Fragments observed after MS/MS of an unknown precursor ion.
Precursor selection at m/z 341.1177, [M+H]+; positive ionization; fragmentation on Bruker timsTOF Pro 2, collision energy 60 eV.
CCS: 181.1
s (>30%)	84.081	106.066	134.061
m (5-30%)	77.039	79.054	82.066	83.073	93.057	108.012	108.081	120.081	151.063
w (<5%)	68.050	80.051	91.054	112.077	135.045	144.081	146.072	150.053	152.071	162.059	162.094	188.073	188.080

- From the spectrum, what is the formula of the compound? C15H20N2O5S
- Can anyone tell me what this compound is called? 4-(1-methanesulfonylpiperidine-4-amido)-2-methylbenzoic acid
- Connectivity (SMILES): O=C(Nc1ccc(C(=O)O)c(C)c1)C1CCN(S(C)(=O)=O)CC1
